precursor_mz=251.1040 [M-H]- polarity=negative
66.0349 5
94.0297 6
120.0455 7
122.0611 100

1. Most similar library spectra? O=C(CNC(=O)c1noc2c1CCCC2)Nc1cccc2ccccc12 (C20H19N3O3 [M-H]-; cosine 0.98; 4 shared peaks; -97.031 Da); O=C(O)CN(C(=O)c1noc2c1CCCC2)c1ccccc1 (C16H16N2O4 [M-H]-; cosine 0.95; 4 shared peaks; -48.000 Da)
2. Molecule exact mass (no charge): 252.1110
3. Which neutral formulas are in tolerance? C12H22ClFS (-0.8 ppm), C12H16N2O4 (+1.1 ppm), C13H17FN2S (+6.5 ppm); 15 CHNOPSFCl formulas within 10 ppm
4. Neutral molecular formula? C12H16N2O4
5. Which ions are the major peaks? 122.0611 C7H8NO-; 120.0455 C7H6NO-; 94.0297 C5H4NO-
6. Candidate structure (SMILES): O=C(O)CCCNC(=O)c1noc2c1CCCC2
7. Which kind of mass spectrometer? Bruker timsTOF Pro 2
8. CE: 40 eV
9. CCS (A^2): 162.8
